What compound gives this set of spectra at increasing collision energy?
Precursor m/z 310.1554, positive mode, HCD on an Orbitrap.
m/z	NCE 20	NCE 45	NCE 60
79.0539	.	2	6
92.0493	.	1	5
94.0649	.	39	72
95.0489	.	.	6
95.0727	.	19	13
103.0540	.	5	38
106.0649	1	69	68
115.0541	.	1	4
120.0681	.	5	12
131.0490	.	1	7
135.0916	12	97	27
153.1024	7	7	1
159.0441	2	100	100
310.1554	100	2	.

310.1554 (C18H20N3O2+) rules the low-energy spectrum, and 159.0441 (C10H7O2+) rules the high-energy one.
{"adduct": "[M+H]+", "fragments": "159.0441 C10H7O2+; 135.0916 C8H11N2+; 120.0681 C7H8N2+; 106.0649 C7H8N+; 103.0540 C8H7+; 94.0649 C6H8N+", "formula": "C18H19N3O2", "smiles": "c1(C(=O)NCc2cccc(N(C)C)n2)oc2ccccc2c1C"}
